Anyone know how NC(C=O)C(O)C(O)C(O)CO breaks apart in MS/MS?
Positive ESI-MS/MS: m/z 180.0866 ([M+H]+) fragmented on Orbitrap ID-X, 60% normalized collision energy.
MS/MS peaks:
- large (30-100%): 44.049 [C2H6N+] 56.049 [C3H6N+] 60.044 [C2H6NO+] 69.033 [C4H5O+] 72.044 [C3H6NO+] 84.044 [C4H6NO+]
- medium (5-30%): 41.038 [C3H5+] 42.034 [C2H4N+] 43.018 [C2H3O+] 45.033 [C2H5O+] 53.038 55.018 [C3H3O+] 57.033 [C3H5O+] 61.028 [C2H5O2+] 68.049 [C4H6N+] 70.065 80.049 85.028 [C4H5O2+] 96.044 [C5H6NO+] 97.028 [C5H5O2+]
